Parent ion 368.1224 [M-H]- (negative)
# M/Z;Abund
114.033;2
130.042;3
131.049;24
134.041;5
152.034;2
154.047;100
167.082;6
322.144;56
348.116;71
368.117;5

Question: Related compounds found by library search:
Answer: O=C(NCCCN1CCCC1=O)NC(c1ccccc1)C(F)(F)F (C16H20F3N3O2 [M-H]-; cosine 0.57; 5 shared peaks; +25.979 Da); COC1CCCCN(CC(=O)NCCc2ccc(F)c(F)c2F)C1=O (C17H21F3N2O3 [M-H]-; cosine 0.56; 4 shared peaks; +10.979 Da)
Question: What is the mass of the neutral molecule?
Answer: 369.1300
Question: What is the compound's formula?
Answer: C17H18F3N3O3
Question: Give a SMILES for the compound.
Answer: O=C(NCC(F)(F)c1cccc(F)c1)Nc1cc(C2CCOCC2)on1
Question: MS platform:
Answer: Bruker timsTOF Pro 2
Question: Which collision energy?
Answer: 20/40/60 eV combined
Question: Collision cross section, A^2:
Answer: 197.0
